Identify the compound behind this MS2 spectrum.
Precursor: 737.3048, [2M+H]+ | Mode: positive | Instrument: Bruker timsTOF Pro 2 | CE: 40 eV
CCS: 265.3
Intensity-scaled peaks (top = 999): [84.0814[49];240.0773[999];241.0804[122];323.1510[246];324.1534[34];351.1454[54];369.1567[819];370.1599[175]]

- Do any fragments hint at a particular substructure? 84.0814 = tetrahydropyridinium (piperidine type)
- What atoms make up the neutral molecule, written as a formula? C19H20N4O4
- rdbe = 12
- Moieties: carboxylic acid, amide, benzene ring, piperidine, pyrimidine
- Structure, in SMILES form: Cc1nccc(C(=O)Nc2cccc(C(=O)N3CCCCC3C(=O)O)c2)n1
- Molecule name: 1-[3-(2-methylpyrimidine-4-amido)benzoyl]piperidine-2-carboxylic acid
